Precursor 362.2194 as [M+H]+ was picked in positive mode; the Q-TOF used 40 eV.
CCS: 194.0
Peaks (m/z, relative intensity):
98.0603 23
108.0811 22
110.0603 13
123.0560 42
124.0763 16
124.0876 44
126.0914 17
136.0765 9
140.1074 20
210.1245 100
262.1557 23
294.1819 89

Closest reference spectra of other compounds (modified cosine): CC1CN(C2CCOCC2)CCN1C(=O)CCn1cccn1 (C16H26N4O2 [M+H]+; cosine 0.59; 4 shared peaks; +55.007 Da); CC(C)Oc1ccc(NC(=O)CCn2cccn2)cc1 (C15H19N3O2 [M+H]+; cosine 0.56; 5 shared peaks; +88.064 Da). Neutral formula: C18H27N5O3. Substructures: methoxy; tertiary amine; piperidine; pyrazole. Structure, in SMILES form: COC1(c2nc(C3CCOCC3)no2)CCN(CCn2cccn2)CC1.
